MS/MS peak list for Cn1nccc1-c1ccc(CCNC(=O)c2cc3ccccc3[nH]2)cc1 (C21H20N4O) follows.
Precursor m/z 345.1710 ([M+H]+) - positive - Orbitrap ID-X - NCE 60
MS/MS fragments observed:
intense (30-100%): 172.0996	185.1074	202.1338. moderate (5-30%): 116.0493	117.0698	118.0651	130.0652	143.0729	144.0444	144.0807	157.0760	158.0963	170.0841	173.1074. faint (0-5%): 171.0916	228.1133.
